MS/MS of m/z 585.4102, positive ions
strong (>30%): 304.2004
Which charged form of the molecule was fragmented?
[2M+Na]+
Neutral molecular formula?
C15H27N3O2
Precursor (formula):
C30H54N6NaO4+
Instrument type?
Bruker timsTOF Pro 2
Collision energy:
20/40/60 eV combined
CCS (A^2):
249.6
